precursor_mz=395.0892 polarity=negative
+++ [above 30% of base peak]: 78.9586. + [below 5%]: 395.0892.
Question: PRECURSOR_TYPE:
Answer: [M-H]-
Question: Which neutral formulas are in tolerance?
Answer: C18H21O8P (-2.3 ppm), C11H23Cl2FN4O6 (-3.5 ppm), C17H21Cl2F3N2O (-4.6 ppm); 104 CHNOPSFCl formulas within 5 ppm
Question: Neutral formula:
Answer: C18H21O8P
Question: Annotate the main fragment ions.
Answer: 78.9586 O3P-
Question: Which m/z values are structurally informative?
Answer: 78.9586 = metaphosphate
Question: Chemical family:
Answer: Stilbenes
Question: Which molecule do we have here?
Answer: Fosbretabulin
Question: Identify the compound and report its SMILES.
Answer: COc1ccc(C=Cc2cc(OC)c(OC)c(OC)c2)cc1OP(=O)(O)O
Question: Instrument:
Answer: Orbitrap ID-X
Question: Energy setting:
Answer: NCE 20%
